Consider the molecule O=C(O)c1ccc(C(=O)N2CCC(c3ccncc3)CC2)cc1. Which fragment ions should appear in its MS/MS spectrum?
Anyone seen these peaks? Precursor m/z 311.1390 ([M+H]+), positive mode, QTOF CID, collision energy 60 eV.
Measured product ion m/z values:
30-100%: 120.0814 [C8H10N+] | 5-30%: 80.0501 [C5H6N+]; 117.0599 [C8H7N+]; 118.0658 [C8H8N+]; 121.0292 [C7H5O2+]; 130.0657 [C9H8N+]; 132.0816 [C9H10N+]; 149.0238 [C8H5O3+]
